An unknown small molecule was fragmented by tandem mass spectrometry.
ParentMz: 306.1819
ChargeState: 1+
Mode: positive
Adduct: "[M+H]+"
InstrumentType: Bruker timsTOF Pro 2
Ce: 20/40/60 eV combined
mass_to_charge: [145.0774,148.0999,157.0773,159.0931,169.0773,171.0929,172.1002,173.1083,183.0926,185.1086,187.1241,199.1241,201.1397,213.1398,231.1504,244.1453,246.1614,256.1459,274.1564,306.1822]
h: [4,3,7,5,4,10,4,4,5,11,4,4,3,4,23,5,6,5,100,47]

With [M+H]+ as the ion type, we get M = 306.1819 - 1.0073 = 305.1746.
With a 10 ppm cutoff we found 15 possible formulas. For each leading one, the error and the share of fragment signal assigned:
C16H23N3O3 +2.2 ppm, 93%
C10H24N7O2P +5.6 ppm, 92%
C9H20FN9O2 +7.3 ppm, 96%
Equal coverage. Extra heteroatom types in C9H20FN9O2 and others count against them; C16H23N3O3 stands (+2.2 ppm, RDBE 7).
Annotated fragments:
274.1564 C15H20N3O2+, loss of methanol (CH4O)
246.1614 C14H20N3O+, loss of C2H4O2
231.1504 C14H19N2O+, loss of C2H5NO2
185.1086 C12H13N2+, loss of C4H11NO3
183.0926 C12H11N2+, loss of C4H13NO3
171.0929 C11H11N2+, loss of C5H13NO3
157.0773 C10H9N2+, loss of C6H15NO3
Bond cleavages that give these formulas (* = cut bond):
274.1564 *C(=O)N1CCC(c2nccc(C3CCOCC3)n2)CC1
246.1614 *N1CCC(c2nccc(C3CCOCC3)n2)CC1
231.1504 *CCC(CC*)c1nccc(C2CCOCC2)n1
Result: methyl 4-[4-(oxan-4-yl)pyrimidin-2-yl]piperidine-1-carboxylate | C16H23N3O3 | COC(=O)N1CCC(c2nccc(C3CCOCC3)n2)CC1
